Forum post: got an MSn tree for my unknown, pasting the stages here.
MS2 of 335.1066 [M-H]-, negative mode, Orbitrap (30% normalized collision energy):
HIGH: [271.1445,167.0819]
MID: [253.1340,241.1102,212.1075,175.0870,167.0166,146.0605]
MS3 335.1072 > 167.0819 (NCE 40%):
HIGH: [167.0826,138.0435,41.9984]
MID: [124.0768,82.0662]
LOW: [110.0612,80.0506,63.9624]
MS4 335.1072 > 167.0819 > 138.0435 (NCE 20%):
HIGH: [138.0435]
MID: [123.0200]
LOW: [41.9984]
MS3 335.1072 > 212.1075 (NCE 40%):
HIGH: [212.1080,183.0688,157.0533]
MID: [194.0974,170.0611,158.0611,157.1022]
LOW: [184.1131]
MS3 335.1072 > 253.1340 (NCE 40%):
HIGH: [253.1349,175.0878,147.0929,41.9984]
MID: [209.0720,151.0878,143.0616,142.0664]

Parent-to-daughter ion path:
C16H19N2O4S- -(C8H8O2S)-> C8H11N2O2- -(C2H5)-> C6H6N2O2-
C16H19N2O4S- -(C2H5NO3S)-> C14H14NO-
C16H19N2O4S- -(H2O3S)-> C16H17N2O-
Which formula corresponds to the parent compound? C16H20N2O4S. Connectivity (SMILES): CNC(=O)C1(NC(=O)C2Cc3ccccc3S2(=O)=O)CCCC1.
